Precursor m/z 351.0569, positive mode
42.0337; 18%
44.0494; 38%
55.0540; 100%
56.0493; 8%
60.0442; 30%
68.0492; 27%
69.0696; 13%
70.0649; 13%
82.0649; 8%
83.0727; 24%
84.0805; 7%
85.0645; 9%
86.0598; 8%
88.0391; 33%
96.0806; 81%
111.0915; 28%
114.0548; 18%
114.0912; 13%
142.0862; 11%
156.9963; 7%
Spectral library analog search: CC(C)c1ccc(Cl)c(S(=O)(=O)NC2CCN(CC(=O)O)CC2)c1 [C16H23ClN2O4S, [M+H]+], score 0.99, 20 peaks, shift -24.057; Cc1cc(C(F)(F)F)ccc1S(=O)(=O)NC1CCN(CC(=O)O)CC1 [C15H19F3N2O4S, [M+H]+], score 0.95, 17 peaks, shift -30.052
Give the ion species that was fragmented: [M+H]+
Neutral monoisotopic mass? 350.0503
Candidate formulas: C8H17Cl2FN6O2S (+0.4 ppm), C14H9ClF2N6O (+0.5 ppm), C13H16ClFN2O4S (-2.0 ppm); 69 CHNOPSFCl formulas within 5 ppm
Give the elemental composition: C13H16ClFN2O4S
Write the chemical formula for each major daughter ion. 96.0806 C6H10N+; 88.0391 C3H6NO2+; 60.0442 C2H6NO+; 55.0540 C4H7+; 44.0494 C2H6N+
Inferred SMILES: C1CN(CC(=O)O)CCC1NS(=O)(=O)c1cc(F)cc(Cl)c1
Instrument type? Orbitrap ID-X
Which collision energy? NCE 60%
